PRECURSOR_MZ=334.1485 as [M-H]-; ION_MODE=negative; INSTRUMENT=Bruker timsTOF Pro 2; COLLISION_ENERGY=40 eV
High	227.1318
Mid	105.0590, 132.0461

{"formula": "C18H25NO3S", "smiles": "COCCS(=O)Cc1cccc(NC(=O)C2CC3CCC2C3)c1"}
